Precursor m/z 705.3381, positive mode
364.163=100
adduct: [2M+Na]+
formula: C19H23N3O3
instrument: Bruker timsTOF Pro 2
collision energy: stepped 20/40/60 eV
ccs: 249.6
